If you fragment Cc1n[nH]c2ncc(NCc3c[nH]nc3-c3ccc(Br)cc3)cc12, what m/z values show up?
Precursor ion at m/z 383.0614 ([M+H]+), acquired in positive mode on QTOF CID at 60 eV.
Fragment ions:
m=81.045 h=28 C4H5N2+
m=93.045 h=13
m=94.065 h=12
m=107.048 h=14
m=108.055 h=21
m=120.056 h=18 C6H6N3+
m=121.063 h=51
m=121.076 h=20
m=129.058 h=62
m=132.055 h=10 C7H6N3+
m=148.075 h=54 C7H8N4+
m=149.082 h=100 C7H9N4+
m=155.061 h=42 C10H7N2+
m=156.068 h=43 C10H8N2+
CCS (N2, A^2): 175.8
